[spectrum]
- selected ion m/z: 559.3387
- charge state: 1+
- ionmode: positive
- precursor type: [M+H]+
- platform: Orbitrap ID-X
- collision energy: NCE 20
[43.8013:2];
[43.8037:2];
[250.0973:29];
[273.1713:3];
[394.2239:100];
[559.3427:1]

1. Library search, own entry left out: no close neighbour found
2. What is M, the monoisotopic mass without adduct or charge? 558.3318
3. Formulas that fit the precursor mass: C32H42N6O3 (-0.7 ppm), C31H46N2O7 (+1.7 ppm), C37H47FOS (-3.1 ppm), C24H46F4N6O2S (-4.5 ppm), C22H45F3N8O3S (+4.8 ppm); 106 CHNOPSFCl formulas within 5 ppm
4. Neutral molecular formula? C32H42N6O3
5. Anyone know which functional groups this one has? alcohol; tertiary amine; aniline nitrogen; benzene ring; pyridine; morpholine; imidazole
6. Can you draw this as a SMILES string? N(CCCN1CCOCC1)c1nc2ccc(CNc3cc(C)ccc3CCCO)cc2n1Cc1nc(C)ccc1O
